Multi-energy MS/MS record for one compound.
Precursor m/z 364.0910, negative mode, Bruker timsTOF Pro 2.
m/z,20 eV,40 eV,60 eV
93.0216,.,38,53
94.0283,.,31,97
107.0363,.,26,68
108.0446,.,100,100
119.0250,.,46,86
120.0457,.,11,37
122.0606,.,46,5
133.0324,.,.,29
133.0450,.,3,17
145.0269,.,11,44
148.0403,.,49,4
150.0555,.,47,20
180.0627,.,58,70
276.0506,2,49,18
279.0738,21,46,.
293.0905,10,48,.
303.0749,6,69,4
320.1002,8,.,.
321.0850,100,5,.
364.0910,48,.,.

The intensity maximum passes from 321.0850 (C16H12F3N2O2-) at low energy to 108.0446 (C6H6NO-) at high energy.
Adduct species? [M-H]-
What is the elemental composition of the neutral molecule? C17H14F3N3O3
Tentative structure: O=C1NCCN(C(=O)c2ncccc2O)C1c1ccc(C(F)(F)F)cc1
